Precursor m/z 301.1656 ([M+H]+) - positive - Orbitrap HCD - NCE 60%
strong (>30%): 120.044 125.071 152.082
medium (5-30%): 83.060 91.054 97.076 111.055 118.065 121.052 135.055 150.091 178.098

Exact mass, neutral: 300.1586. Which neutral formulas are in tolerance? C16H28OS2 (+0.6 ppm), C16H20N4O2 (-1.0 ppm), C11H20F4N4O (+3.3 ppm), C15H24O6 (+3.4 ppm), C10H26Cl2N6 (-4.3 ppm); 15 CHNOPSFCl formulas within 5 ppm. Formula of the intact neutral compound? C16H20N4O2. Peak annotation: 152.082 C7H10N3O+, 121.052 C7H7NO+, 120.044 C7H6NO+. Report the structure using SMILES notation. COc1ccccc1N1CCN(c2nccn(C)c2=O)CC1.
